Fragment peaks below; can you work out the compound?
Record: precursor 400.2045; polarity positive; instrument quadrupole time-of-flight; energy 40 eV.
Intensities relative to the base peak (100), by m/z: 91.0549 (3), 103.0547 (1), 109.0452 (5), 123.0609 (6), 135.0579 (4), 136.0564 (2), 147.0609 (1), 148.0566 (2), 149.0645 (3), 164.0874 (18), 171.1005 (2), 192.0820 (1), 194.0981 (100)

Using [M+H]+, the arithmetic 400.2045 - 1.0073 gives 399.1972 Da for M.
Mass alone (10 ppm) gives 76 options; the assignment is C22H26FN3O3, error +3.5 ppm, RDBE 11.
Sub-formulas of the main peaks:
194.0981 C11H13FNO+, loss of C11H14N2O2
164.0874 C10H11FN+, loss of C12H16N2O3
123.0609 C8H8F+, loss of C14H19N3O3
109.0452 C7H6F+, loss of C15H21N3O3; fluorobenzyl
Substructure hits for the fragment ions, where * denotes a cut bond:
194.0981 *CN1CCOC(c2ccc(F)cc2)C1
123.0609 *CC(*)c1ccc(F)cc1
109.0452 *C(*)c1ccc(F)cc1
The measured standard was 3-{N-benzyl-2-[2-(4-fluorophenyl)morpholin-4-yl]acetamido}propanamide (C22H26FN3O3), SMILES NC(=O)CCN(Cc1ccccc1)C(=O)CN1CCOC(c2ccc(F)cc2)C1.
